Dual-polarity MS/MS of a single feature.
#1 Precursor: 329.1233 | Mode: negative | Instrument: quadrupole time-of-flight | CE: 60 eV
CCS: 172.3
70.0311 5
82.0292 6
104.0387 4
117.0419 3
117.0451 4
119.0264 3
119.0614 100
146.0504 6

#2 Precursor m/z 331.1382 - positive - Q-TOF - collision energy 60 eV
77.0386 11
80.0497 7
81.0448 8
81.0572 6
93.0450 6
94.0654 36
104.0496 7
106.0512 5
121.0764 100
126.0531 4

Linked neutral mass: 330.1306 from 329.1233 as [M-H]-, 330.1309 from 331.1382 as [M+H]+
Deduce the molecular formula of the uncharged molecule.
C14H17F3N4O2
Key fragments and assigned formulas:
from the [M-H]- precursor, 119.0614 C7H7N2-; 117.0451 C7H5N2-; 82.0292 C4H4NO-; 70.0311 C3H4NO-
Resolved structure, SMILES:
O=C1CN(C(=O)C2CCCc3[nH]ncc32)CCN1CC(F)(F)F
Exam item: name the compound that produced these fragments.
4-(4,5,6,7-tetrahydro-1H-indazole-4-carbonyl)-1-(2,2,2-trifluoroethyl)piperazin-2-one
